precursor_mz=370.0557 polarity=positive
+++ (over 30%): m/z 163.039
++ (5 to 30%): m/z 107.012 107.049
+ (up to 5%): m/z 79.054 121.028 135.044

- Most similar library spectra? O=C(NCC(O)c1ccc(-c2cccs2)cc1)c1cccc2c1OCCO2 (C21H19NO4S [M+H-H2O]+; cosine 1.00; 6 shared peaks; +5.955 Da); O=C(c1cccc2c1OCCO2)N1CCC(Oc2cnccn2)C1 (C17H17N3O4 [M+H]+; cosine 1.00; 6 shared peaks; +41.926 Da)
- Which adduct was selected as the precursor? [M+H-H2O]+
- Enter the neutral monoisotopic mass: 387.0599
- Identify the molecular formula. C19H17NO4S2
- What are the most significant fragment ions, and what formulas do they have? 163.039 C9H7O3+, 121.028 C7H5O2+, 107.049 C7H7O+, 107.012 C6H3O2+, 79.054 C6H7+
- SMILES: O=C(NCC(O)(c1ccsc1)c1cccs1)c1cccc2c1OCCO2
- Instrument: Orbitrap ID-X
- CE: NCE 60
